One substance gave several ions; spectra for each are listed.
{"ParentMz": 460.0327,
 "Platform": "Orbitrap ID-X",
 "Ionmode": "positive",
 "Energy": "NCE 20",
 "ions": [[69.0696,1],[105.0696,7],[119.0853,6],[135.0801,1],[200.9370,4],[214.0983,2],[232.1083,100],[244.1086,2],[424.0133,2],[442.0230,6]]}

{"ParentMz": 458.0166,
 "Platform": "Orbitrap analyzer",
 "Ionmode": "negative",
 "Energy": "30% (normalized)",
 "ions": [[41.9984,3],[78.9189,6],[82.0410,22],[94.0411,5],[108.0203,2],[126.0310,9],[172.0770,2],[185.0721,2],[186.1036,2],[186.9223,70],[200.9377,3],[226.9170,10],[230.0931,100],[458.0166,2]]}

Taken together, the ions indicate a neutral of 459.0254 from 460.0327 as [M+H]+, 459.0239 from 458.0166 as [M-H]-.
1. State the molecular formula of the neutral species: C20H18BrN3O3S
2. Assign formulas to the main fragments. from the [M-H]- precursor, 230.0931 C12H12N3O2-; 226.9170 C8H4BrOS-; 186.9223 C6H4BrS-; 126.0310 C4H4N3O2-; 82.0410 C3H4N3-
3. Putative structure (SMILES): O=C(CSc1ccc(Br)cc1)Nc1cn(CCc2ccccc2)nc1C(=O)O
